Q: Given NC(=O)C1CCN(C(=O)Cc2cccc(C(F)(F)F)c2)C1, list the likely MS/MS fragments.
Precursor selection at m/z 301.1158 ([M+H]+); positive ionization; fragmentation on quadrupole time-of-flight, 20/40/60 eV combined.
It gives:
Minor [≤ 5 %]	119.0298 241.0976 [C14H13N2O2+] 283.1045 [C14H14F3N2O+] 139.0361 69.0340 [C4H5O+] 256.0947 [C13H13F3NO+]
Moderate [5–30 %]	109.0457 70.0655 [C4H8N+] 86.0604 [C4H8NO+] 284.0886 [C14H13F3NO2+] 281.1101 [C14H15F2N2O2+] 261.1034 [C14H14FN2O2+]
Major [> 30 %]	159.0423 [C8H6F3+] 301.1159 [C14H16F3N2O2+] 98.0607 [C5H8NO+] 115.0873 [C5H11N2O+]
Collision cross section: 166.1
